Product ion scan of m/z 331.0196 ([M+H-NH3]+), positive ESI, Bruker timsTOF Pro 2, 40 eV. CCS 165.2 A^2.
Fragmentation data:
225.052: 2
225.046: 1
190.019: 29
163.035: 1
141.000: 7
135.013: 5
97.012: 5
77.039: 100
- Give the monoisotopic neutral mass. 347.0398
- Based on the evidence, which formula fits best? C15H13N3O3S2
- Peak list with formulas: 190.019 C9H6N2OS+; 141.000 C6H5O2S+; 77.039 C6H5+
- Which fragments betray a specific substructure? 77.039 = phenyl
- What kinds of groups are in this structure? amide, sulfonamide, benzene ring, thiazole
- What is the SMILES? c1cccc(S(=O)(=O)N(CC(N)=O)c2nc3ccccc3s2)c1
